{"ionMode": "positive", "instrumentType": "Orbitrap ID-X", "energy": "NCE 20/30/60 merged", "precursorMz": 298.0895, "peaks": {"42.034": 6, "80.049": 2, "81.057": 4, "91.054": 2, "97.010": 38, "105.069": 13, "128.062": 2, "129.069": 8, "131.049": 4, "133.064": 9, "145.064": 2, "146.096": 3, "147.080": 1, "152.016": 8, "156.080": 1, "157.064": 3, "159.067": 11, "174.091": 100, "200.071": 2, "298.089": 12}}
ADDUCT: [M+H-H2O]+
NEUTRAL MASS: 315.0929
PRECURSOR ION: C17H16NO2S+
FRAGMENTS: 174.091 C11H12NO+, 159.067 C10H9NO+, 152.016 C7H6NOS+, 133.064 C9H9O+, 129.069 C10H9+, 105.069 C8H9+, 97.010 C5H5S+, 42.034 C2H4N+
FORMULA: C17H17NO3S
RDBE: 10
GROUPS: amide, alcohol, benzene ring, furan, thiophene
SMILES: CC(O)(CNC(=O)Cc1ccsc1)c1cc2ccccc2o1
